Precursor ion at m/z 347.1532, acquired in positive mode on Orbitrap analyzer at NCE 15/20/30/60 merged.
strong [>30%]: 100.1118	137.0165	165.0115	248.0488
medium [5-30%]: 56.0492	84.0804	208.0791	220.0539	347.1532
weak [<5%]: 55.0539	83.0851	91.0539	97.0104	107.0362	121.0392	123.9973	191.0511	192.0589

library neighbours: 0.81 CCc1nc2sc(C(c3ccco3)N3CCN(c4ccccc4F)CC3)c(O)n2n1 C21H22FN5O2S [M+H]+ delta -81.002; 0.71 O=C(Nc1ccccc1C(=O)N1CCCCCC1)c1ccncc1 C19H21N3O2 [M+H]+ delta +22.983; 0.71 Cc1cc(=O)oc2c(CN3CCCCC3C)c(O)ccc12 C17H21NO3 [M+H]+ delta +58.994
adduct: [M+H]+
candidate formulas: C17H22N4O2S (-1.2 ppm), C15H16F2N8 (-2.0 ppm), C14H28F2O3S2 (+3.3 ppm), C14H29ClFO4P (-4.8 ppm); 32 CHNOPSFCl formulas within 5 ppm
formula: C17H22N4O2S
rdbe: 9
smiles: CCc1nc2sc(C(c3ccco3)N3CCCC(C)C3)c(O)n2n1
